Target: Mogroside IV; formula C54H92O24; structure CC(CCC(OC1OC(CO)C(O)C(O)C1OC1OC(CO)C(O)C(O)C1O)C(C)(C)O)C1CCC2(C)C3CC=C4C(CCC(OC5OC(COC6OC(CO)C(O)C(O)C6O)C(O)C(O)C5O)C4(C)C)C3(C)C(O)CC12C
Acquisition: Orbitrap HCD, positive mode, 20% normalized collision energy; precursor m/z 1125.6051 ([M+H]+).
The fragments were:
{"mz": [85.028,127.039,145.050,163.060,325.114,423.365,441.375],
 "intensity": [73,45,100,59,40,60,49],
 "label": ["C4H5O2+","C6H7O3+","C6H9O4+","C6H11O5+","C12H21O10+","",""]}
